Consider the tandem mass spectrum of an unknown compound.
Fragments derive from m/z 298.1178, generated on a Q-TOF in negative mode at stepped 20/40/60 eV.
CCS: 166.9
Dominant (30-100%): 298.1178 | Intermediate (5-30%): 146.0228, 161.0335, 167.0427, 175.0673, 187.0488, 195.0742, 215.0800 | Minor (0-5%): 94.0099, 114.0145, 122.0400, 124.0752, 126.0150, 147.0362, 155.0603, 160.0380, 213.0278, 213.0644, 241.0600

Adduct [M-H]- -> M = 298.1178 + 1.0073 = 299.1251 Da
32 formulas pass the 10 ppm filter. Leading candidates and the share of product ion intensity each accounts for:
C9H22FN5OS2 +0.3 ppm, 93%
C14H16F3N3O +1.8 ppm, 94%
C9H19F2N5O2S +7.8 ppm, 93%
Result: C14H16F3N3O explains the most MS/MS signal at +1.8 ppm, RDBE 7.
Major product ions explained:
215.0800 C10H10F3N2-, loss of C4H5NO
195.0742 C10H9F2N2-, loss of C4H6FNO
187.0488 C8H6F3N2-, loss of C6H9NO
175.0673 C10H8FN2-, loss of C4H7F2NO
167.0427 C8H5F2N2-, loss of C6H10FNO
161.0335 C6H4F3N2-, loss of C8H11NO
147.0362 C8H4FN2-, loss of C6H11F2NO
146.0228 C6H3F3N-, loss of C8H12N2O
Rough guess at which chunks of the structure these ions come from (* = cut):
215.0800 *C1CCCN1c1ccc(C(F)(F)F)cn1
187.0488 *CCN(*)c1ccc(C(F)(F)F)cn1
161.0335 *N(*)c1ccc(C(F)(F)F)cn1
146.0228 *c1ccc(C(F)(F)F)cn1
Annotation: O=C(NC1CC1)C1CCCN1c1ccc(C(F)(F)F)cn1, C14H16F3N3O
